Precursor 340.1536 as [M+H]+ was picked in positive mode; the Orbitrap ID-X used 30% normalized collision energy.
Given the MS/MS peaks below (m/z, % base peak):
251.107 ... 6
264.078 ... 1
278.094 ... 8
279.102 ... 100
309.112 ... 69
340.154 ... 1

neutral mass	339.1471
precursor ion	C20H22NO4+
fragments	309.112 C19H17O4+, 279.102 C18H15O3+, 278.094 C18H14O3+, 251.107 C17H15O2+
neutral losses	CH5N (methylamine) to 309.112
formula	C20H21NO4
rdbe	11
class	Alkaloids and derivatives / Aporphines
groups	methoxy, tertiary amine, benzene ring
smiles	COc1cc2c(cc1OC)-c1c3c(cc4c1C(C2)N(C)CC4)OCO3
name	L-dicentrine
reported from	Stephania pierrei, Stephania abyssinica, Ocotea leucoxylon, Lindera megaphylla and 23 more
